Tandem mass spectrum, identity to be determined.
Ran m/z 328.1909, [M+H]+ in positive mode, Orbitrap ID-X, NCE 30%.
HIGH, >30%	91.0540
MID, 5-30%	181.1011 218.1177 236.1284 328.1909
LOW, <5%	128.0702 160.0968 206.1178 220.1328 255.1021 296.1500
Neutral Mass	327.1834
Neutral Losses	C7H8 (toluene) to 236.1284
Formula	C20H25NO3
Rdbe	9
Name	((2R,6S)-4-benzyl-6-(benzyloxymethyl)morpholin-2-yl)methanol
Smiles	OCC1CN(Cc2ccccc2)CC(COCc2ccccc2)O1
